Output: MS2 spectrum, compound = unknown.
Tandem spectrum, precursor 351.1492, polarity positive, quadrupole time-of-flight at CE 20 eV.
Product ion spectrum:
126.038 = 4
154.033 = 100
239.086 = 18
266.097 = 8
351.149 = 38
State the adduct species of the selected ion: [M+H]+
Neutral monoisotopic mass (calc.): 350.1413
Molecular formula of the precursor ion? C16H23N4O3S+
Main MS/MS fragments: 239.086 C11H15N2O2S+, 154.033 C7H8NOS+, 126.038 C6H8NS+
Write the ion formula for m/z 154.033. C7H8NOS+
The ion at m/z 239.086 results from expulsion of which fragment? C5H8N2O
What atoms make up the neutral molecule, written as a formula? C16H22N4O3S
What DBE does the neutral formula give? 8
What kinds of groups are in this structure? amide, morpholine, thiazole
Canonical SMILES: CCCc1ncc(C(=O)N2CCOCC2c2nnc(C(C)C)o2)s1
